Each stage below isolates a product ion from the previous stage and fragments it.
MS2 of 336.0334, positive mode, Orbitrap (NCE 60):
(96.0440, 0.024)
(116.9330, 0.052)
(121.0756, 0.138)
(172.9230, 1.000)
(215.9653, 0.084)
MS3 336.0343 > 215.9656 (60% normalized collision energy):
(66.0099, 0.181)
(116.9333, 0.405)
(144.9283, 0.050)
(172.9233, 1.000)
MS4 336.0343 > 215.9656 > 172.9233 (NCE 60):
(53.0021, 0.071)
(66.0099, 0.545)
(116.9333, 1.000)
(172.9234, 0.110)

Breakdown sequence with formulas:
C14H15BrN3O2+ -(C7H8N2)-> C7H7BrNO2+ -(C2H5N)-> C5H2BrO2+
Question: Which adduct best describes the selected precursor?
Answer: [M+H]+
Question: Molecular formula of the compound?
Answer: C14H14BrN3O2
Question: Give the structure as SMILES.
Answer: O=C(c1ccc(Br)o1)N1CCN(c2ccccn2)CC1
